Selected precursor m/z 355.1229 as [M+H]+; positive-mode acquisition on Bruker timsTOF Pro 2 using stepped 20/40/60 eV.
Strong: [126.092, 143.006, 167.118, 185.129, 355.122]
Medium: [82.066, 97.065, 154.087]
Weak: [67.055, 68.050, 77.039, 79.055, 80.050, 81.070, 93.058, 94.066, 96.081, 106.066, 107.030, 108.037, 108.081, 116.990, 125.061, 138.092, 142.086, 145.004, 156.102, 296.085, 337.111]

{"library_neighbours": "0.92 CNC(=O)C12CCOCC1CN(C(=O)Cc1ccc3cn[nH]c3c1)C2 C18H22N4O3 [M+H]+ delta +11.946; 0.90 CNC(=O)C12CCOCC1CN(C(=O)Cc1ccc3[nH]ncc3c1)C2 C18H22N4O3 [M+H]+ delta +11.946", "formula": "C17H20ClFN2O3", "groups": "amide, benzene ring, pyrrolidine, aryl fluoride, aryl chloride", "smiles": "CNC(=O)C12CCOCC1CN(C(=O)Cc1ccc(F)cc1Cl)C2"}
